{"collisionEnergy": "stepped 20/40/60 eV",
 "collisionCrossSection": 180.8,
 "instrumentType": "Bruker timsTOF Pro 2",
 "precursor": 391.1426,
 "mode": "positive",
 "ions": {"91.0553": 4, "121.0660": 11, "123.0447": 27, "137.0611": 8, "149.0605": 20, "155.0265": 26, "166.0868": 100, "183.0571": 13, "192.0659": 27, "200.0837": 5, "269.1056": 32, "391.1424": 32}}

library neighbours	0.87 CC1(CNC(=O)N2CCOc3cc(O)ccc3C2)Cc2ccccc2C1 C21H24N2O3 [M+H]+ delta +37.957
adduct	[M+H]+
formula	C20H23ClN2O4
smiles	CCOc1ccc(Cl)cc1CCNC(=O)N1CCOc2cc(O)ccc2C1
